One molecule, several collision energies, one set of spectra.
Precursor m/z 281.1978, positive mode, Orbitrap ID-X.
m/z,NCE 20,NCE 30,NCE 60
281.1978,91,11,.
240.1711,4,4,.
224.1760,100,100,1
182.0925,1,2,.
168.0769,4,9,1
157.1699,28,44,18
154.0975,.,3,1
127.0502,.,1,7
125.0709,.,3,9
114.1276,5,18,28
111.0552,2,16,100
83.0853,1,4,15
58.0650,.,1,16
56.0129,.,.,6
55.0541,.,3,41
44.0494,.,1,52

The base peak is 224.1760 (C12H22N3O+) when the collision energy is low and 111.0552 (C5H7N2O+) when it is high.
1. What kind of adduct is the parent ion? [M+H]+
2. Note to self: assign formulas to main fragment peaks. 224.1760 C12H22N3O+, 157.1699 C9H21N2+, 114.1276 C7H16N+, 111.0552 C5H7N2O+, 83.0853 C6H11+, 58.0650 C3H8N+, 55.0541 C4H7+, 44.0494 C2H6N+
3. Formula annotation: C14H24N4O2
4. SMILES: C1(CC(C)C)CN(C)CCN1C(=O)Cc1nonc1C
